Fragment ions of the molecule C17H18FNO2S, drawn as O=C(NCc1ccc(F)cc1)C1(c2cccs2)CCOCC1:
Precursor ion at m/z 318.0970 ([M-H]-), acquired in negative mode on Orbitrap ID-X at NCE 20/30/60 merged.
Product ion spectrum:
# INTENSE (above 30% of base peak)
165.0377	318.0975
# MODERATE (5-30%)
121.0117	123.0272
